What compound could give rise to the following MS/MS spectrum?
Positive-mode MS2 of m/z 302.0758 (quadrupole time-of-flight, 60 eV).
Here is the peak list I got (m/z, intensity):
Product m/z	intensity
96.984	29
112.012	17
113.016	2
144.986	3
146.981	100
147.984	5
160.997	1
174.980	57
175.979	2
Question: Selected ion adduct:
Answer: [M+H]+
Question: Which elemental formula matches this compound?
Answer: C14H14ClF2NO2
Question: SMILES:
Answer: O=C(c1cc(F)c(Cl)cc1F)N1CCCC2CC21CO
Question: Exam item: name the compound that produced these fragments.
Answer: rac-[(1R,6S)-2-(4-chloro-2,5-difluorobenzoyl)-2-azabicyclo[4.1.0]heptan-1-yl]methanol
